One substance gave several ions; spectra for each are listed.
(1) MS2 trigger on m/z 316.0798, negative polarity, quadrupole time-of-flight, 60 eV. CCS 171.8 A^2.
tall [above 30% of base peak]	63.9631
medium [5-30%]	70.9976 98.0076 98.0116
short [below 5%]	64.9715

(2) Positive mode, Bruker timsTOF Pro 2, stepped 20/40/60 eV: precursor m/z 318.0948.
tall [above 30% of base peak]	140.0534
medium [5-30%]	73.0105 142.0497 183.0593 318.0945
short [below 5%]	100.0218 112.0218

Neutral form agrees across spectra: 317.0871 from 316.0798 as [M-H]-; 317.0875 from 318.0948 as [M+H]+.
formula: C12H19N3O3S2
fragments: from the [M-H]- precursor, 98.0076 C4H4NS-; 70.9976 C3H3S-; 63.9631 O2S-
smiles: Cc1csc(C(C)(C)NC(=O)N2CCS(=O)(=O)CC2)n1
